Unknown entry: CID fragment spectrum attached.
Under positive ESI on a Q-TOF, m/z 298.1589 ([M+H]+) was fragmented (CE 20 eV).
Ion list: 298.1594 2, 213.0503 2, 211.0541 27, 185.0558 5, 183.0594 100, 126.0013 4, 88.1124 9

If [M+H]+ is correct, the neutral compound is 298.1589 - 1.0073 = 297.1516 Da.
22 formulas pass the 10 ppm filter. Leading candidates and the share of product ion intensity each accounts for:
C14H23N3O2S +1.8 ppm, 95%
C13H25ClFNO3 +3.1 ppm, 24%
C12H25FNO4P +3.7 ppm, 24%
C9H24ClN7S +4.6 ppm, 74%
Given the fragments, C14H23N3O2S is the most plausible formula (+1.8 ppm; RDBE 5).
Main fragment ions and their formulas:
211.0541 C9H11N2O2S+, loss of C5H13N
183.0594 C8H11N2OS+, loss of C6H13NO
126.0013 C5H4NOS+, loss of C9H20N2O
88.1124 C5H14N+, loss of C9H10N2O2S
Fragment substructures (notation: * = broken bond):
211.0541 *C(=O)C(C)(C)NC(=O)c1cc(C)sn1
183.0594 *C(C)(C)NC(=O)c1cc(C)sn1
126.0013 *C(=O)c1cc(C)sn1
88.1124 *NCC(C)(C)C
Answer: C14H23N3O2S, CC(C)(NC(=O)c1cc(C)sn1)C(=O)NCC(C)(C)C
